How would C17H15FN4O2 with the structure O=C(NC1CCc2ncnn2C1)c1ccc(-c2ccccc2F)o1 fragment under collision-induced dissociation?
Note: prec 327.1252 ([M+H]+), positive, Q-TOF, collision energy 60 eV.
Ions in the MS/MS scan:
moz = [189.0352,133.0452,122.0719,107.0297,78.0346];
ab = [7,100,7,2,3];
Ion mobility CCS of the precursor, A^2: 182.1
